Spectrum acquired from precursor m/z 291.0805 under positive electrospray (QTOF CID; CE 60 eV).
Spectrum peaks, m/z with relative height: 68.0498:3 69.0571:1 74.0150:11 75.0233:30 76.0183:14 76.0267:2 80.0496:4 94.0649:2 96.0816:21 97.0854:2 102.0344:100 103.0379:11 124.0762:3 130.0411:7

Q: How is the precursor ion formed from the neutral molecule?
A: [M+H-H2O]+
Q: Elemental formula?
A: C14H16N2O4S
Q: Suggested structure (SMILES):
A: C(CC1CCCN1S(=O)(=O)c1ccccc1C#N)C(=O)O
